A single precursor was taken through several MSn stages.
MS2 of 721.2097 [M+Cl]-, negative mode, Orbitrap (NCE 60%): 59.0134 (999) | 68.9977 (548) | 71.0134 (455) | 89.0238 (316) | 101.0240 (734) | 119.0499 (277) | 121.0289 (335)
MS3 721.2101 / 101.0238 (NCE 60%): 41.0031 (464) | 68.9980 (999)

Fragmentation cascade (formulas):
C31H42ClO17-, minus C27H37ClO14 gives C4H5O3-
{"formula": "C31H42O17", "class": "Saccharolipids", "smiles": "CC=C1C(OC2OC(CO)C(O)C(O)C2O)OC=C(C(=O)OC)C1CC(=O)OCC1OC(OCCc2ccc(O)cc2)C(O)C(O)C1O", "name": "Nuezhenide"}
